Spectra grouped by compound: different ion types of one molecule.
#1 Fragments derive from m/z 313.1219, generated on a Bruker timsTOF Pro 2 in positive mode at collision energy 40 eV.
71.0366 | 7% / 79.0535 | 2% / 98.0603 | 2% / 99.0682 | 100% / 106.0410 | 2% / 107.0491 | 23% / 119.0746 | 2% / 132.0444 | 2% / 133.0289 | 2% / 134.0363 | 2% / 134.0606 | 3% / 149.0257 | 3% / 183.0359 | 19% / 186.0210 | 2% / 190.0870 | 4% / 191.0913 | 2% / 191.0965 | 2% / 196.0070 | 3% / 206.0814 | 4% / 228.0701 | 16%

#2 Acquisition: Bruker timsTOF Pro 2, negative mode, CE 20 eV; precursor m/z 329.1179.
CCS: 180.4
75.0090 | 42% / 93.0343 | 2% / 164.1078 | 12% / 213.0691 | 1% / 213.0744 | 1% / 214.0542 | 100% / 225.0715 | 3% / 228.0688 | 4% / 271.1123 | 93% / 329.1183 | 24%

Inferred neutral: 330.1252 from 313.1219 as [M+H-H2O]+; 330.1252 from 329.1179 as [M-H]-
formula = C14H22N2O5S
fragments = from the [M-H]- precursor, 271.1123 C12H19N2O3S-, 228.0688 C10H14NO3S-, 214.0542 C9H12NO3S-, 164.1078 C10H14NO-
smiles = CC(C)NS(=O)(=O)c1ccc(OCC(=O)NCCCO)cc1
